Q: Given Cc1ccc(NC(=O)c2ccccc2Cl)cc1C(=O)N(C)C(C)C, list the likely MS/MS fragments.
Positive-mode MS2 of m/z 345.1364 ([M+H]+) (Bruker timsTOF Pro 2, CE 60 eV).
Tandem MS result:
strong (>30%): 110.9998 138.9949
medium (5-30%): 77.0386 79.0542
weak (<5%): 75.0231 180.0808
CCS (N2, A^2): 185.8
